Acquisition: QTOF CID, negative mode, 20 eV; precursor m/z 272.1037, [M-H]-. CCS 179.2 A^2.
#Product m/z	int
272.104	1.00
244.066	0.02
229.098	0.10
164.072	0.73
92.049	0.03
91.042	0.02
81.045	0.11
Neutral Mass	273.1113
Precursor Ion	C14H14N3O3-
Fragments	164.072 C9H10NO2-, 92.049 C6H6N-, 81.045 C4H5N2-
Formula	C14H15N3O3
Rdbe	9
Groups	ester; amide; benzene ring; pyrazole
Smiles	CCOC(=O)c1ccc(NC(=O)c2cnn(C)c2)cc1
